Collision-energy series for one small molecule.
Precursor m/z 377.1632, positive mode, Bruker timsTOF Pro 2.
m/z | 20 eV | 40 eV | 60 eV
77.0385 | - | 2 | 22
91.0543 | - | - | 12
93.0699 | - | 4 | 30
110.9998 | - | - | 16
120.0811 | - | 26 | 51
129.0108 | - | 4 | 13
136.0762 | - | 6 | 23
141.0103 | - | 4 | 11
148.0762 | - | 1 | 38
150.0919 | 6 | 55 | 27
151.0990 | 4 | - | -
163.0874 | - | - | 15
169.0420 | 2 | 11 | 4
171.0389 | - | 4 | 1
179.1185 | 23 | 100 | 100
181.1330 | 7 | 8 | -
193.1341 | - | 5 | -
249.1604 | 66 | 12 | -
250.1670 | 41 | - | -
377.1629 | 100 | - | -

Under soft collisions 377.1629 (C20H26ClN2O3+) leads; under hard collisions 179.1185 (C10H15N2O+) leads.
Name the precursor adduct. [M+H]+
Label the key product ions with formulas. 250.1670 C14H22N2O2+; 249.1604 C14H21N2O2+; 179.1185 C10H15N2O+; 169.0420 C9H10ClO+; 163.0874 C9H11N2O+; 150.0919 C9H12NO+; 148.0762 C9H10NO+; 136.0762 C8H10NO+
What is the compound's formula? C20H25ClN2O3
Write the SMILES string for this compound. COc1c(C)cnc(CN(C)C(=O)C(C)(C)Oc2ccc(Cl)cc2)c1C
